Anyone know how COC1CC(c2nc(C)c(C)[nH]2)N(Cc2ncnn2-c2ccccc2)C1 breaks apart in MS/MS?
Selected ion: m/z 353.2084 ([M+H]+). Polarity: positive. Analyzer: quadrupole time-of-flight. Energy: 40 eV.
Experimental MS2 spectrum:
80.050 18 C5H6N+
97.076 54 C5H9N2+
131.061 10 C8H7N2+
146.072 34 C8H8N3+
147.091 50 C9H11N2+
158.072 100 C9H8N3+
176.119 9 C10H14N3+
225.114 87 C13H13N4+
Collision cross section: 185.9
